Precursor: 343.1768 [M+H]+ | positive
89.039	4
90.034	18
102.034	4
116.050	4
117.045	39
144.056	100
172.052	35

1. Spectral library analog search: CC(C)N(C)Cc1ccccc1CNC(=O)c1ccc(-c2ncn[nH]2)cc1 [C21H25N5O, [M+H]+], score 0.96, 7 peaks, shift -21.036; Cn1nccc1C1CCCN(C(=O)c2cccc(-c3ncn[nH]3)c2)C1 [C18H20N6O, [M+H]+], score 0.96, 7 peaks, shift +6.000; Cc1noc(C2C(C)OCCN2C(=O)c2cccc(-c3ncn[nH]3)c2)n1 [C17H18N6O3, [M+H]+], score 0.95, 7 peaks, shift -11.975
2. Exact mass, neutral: 342.1692
3. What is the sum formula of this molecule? C18H22N4O3
4. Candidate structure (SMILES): O=C(c1ccc(-c2ncn[nH]2)cc1)N1CCOCC1C1CCCC1O
5. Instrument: Bruker timsTOF Pro 2
6. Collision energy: 60 eV
7. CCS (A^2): 183.0
